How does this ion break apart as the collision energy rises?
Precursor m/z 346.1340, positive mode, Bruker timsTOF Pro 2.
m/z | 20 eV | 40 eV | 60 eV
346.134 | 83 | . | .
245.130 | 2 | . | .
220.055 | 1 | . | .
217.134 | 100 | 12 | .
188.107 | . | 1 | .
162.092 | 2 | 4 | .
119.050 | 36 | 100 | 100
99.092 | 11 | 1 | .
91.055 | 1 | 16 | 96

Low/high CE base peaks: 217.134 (C13H17N2O+) / 119.050 (C8H7O+).
ADDUCT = [M+H]+
FRAGMENTS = 217.134 C13H17N2O+; 119.050 C8H7O+; 99.092 C5H11N2+; 91.055 C7H7+
FORMULA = C16H19N5O2S
SMILES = Cc1ccc(C(=O)N2CCN(CC(=O)Nc3nncs3)CC2)cc1
